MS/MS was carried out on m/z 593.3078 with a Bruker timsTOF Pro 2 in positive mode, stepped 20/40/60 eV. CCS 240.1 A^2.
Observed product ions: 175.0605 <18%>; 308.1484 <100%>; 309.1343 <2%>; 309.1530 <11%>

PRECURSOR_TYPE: [2M+Na]+. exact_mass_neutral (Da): 285.1590. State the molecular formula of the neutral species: C15H19N5O. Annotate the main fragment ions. 308.1484 C15H19N5NaO+; 175.0605 C8H7N4O+. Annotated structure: CCn1cnnc1CNC(=O)N1CCc2ccccc2C1. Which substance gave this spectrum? N-[(4-ethyl-4H-1,2,4-triazol-3-yl)methyl]-1,2,3,4-tetrahydroisoquinoline-2-carboxamide.
